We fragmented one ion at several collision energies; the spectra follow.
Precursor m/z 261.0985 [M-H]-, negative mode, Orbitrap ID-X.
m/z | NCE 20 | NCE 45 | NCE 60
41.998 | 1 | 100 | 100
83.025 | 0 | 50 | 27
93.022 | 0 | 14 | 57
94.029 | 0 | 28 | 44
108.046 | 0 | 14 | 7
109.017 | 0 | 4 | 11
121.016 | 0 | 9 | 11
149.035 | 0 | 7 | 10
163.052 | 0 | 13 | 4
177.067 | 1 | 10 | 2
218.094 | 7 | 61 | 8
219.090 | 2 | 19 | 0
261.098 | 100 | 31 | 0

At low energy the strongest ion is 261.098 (C12H13N4O3-), but at high energy 41.998 (CNO-) outgrows it.
What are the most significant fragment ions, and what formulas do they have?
219.090 C10H11N4O2-, 218.094 C11H12N3O2-, 177.067 C9H9N2O2-, 163.052 C8H7N2O2-, 149.035 C7H5N2O2-, 108.046 C6H6NO-, 94.029 C5H4NO-, 83.025 C3H3N2O-
What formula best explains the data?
C12H14N4O3
Output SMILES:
O=C(c1ccc(=O)[nH]c1)N1CCN2C(=O)NCC2C1
